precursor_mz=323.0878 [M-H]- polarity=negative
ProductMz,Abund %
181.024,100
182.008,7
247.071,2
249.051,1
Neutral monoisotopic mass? 324.0944
What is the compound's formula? C15H17FN2O3S
Functional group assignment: ester, amide, methoxy, benzene ring, thiazole, aryl fluoride
Propose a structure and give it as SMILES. COC(=O)CC(C)CC(=O)Nc1nc2c(C)c(F)ccc2s1
Which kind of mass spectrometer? Bruker timsTOF Pro 2
Energy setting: 40 eV
Collision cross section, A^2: 179.1
